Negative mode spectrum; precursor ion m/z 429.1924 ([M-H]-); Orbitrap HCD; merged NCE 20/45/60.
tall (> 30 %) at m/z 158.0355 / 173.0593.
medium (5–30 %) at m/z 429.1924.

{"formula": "C25H26N4O3", "fragments": "173.0593 C9H7N3O-, 158.0355 C8H4N3O-", "smiles": "CC(=O)Nc1ccc(-c2noc(C3CCN(C(=O)C4(c5ccccc5)CC4)CC3)n2)cc1", "name": "N-(4-{5-[1-(1-PHENYLCYCLOPROPANECARBONYL)PIPERIDIN-4-YL]-1,2,4-OXADIAZOL-3-YL}PHENYL)ACETAMIDE"}
